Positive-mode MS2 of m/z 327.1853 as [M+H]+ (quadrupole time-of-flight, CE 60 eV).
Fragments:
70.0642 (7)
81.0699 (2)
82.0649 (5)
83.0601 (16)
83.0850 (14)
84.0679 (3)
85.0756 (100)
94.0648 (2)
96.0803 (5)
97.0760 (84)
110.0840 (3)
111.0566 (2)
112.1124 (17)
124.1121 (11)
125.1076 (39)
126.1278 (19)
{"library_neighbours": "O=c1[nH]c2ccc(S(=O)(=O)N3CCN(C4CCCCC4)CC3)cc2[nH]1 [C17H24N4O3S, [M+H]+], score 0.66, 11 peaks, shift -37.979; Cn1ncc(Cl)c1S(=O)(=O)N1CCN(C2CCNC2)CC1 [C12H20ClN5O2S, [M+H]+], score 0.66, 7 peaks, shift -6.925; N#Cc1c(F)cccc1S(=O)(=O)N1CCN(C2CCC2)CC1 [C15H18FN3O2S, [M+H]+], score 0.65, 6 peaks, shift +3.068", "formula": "C15H26N4O2S", "precursor_ion": "C15H27N4O2S+", "rdbe": "5", "smiles": "Cc1cnn(C)c1S(=O)(=O)N1CCN(C2CCCCC2)CC1"}
